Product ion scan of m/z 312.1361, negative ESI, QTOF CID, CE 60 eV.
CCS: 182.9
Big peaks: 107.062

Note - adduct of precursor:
[M-H]-
State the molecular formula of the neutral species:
C17H19N3O3
Structure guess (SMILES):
Cc1ncc(C(=O)Nc2ccc(CC(C)C(=O)O)cc2)c(C)n1
